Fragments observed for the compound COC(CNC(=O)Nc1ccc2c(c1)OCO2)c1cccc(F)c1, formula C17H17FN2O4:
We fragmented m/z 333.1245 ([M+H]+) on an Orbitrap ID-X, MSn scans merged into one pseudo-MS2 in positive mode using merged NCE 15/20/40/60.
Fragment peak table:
HIGH (> 30 %): m/z 91.054,118.065,138.071,301.098
MID (5–30 %): m/z 65.038,75.023,101.038,109.045,117.057,119.049,121.045,129.044,136.039,170.097,333.123
LOW (≤ 5 %): m/z 51.023,83.029,89.038,111.060,123.035
